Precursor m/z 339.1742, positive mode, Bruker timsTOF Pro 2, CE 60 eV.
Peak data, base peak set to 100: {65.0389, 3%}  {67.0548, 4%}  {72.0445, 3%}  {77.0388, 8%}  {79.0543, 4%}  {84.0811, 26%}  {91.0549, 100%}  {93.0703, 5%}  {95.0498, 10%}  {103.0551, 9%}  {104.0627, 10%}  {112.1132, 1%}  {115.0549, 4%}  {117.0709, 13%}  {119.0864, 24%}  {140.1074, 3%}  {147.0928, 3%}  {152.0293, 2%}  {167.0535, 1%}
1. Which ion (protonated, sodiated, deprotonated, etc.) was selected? [M+H]+
2. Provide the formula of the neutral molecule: C17H26N2O3S
3. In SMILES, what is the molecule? CCNC(=O)C1(NS(=O)(=O)c2ccc(C(C)C)cc2)CCCC1
4. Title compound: N-ethyl-1-[4-(propan-2-yl)benzenesulfonamido]cyclopentane-1-carboxamide
